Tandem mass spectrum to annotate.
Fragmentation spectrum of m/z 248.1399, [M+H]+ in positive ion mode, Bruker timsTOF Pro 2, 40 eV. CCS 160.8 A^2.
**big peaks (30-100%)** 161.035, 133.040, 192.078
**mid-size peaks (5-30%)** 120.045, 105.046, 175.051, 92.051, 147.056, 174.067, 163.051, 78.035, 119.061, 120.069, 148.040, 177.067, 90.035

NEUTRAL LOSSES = C4H8 (butene) to 192.078
FORMULA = C13H17N3O2
GROUPS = amide, pyridine
SMILES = Cc1cc(C(=O)NCC(C)C)c2c(C)noc2n1
